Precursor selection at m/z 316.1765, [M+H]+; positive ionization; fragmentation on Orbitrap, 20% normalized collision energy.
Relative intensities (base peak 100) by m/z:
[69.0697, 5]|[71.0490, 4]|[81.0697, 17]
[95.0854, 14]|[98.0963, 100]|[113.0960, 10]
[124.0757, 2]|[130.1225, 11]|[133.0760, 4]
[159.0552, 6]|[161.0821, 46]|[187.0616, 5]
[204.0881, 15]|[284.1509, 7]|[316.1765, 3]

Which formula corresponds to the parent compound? C16H21N5O2. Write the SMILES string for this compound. C1(CCOC)(CNC(=O)Nc2cccc(-n3ccnn3)c2)CC1.
